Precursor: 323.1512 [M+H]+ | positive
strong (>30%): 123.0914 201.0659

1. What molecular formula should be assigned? C18H18N4O2
2. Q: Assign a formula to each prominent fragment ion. 201.0659 C11H9N2O2+, 123.0914 C7H11N2+
3. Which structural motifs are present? amide; benzene ring; pyridine; pyrimidine
4. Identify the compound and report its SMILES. CN(Cc1ccccn1)C(=O)CCc1nc2ccccc2c(=O)[nH]1
5. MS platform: Orbitrap ID-X
6. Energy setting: NCE 20
